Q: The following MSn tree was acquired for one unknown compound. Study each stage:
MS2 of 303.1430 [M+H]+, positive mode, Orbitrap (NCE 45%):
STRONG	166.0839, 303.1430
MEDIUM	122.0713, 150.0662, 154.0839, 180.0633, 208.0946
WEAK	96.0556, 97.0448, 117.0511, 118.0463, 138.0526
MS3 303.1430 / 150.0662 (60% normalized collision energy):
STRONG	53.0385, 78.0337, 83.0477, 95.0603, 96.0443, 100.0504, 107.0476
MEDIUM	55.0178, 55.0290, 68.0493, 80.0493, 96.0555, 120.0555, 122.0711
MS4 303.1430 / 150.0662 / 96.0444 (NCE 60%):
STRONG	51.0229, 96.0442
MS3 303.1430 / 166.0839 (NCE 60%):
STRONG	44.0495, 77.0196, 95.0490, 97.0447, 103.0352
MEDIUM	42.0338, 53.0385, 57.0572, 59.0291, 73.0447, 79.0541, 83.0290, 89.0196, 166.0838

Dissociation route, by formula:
C13H18F3N4O+, minus C6H10F3N gives C7H8N3O+, minus C2H2N2 gives C5H6NO+
C13H18F3N4O+, minus C6H7N3O gives C7H11F3N+
formula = C13H17F3N4O
smiles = O=C(C1CCc2nncn2C1)N1CCC(C(F)(F)F)CC1
